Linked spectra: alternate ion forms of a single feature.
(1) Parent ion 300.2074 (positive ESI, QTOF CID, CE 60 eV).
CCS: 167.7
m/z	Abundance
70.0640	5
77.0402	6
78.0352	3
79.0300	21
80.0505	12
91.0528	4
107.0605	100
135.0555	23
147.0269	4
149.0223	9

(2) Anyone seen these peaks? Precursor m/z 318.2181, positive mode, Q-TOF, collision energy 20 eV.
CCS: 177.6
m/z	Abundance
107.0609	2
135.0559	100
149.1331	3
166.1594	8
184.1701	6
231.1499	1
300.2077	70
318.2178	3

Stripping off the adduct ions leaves 317.2107 from 300.2074 as [M+H-H2O]+, 317.2108 from 318.2181 as [M+H]+.
Q: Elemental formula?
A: C18H27N3O2
Q: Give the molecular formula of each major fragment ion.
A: from the [M+H]+ precursor, 300.2077 C18H26N3O+, 184.1701 C11H22NO+, 166.1594 C11H20N+, 135.0559 C7H7N2O+
Q: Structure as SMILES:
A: CC1(O)CCCCC1C1CCCN1C(=O)CCc1ccncn1
